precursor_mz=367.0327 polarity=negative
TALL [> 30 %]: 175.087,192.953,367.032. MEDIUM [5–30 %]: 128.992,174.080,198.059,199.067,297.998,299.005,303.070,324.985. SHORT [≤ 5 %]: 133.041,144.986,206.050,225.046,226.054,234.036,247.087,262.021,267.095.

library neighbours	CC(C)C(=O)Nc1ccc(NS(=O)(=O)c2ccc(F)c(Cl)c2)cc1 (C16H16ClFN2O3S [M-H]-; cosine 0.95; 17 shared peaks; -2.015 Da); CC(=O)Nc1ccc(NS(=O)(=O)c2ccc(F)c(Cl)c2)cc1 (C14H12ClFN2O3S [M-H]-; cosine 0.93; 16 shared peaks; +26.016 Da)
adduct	[M-H]-
neutral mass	368.0398
candidate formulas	C16H14ClFN2O3S (+0.6 ppm), C13H9FN4O8 (-1.3 ppm), C17H7ClF2N6 (+3.0 ppm), C11H9ClF4N6O2 (-3.2 ppm); 182 CHNOPSFCl formulas within 10 ppm
formula	C16H14ClFN2O3S
precursor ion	C16H13ClFN2O3S-
fragments	192.953 C6H3ClFO2S-; 175.087 C10H11N2O-; 128.992 C6H3ClF-
name	N-[4-(3-chloro-4-fluorobenzenesulfonamido)phenyl]cyclopropanecarboxamide
smiles	O=C(Nc1ccc(NS(=O)(=O)c2ccc(F)c(Cl)c2)cc1)C1CC1
instrument	Bruker timsTOF Pro 2
collision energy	40 eV
ccs	183.4
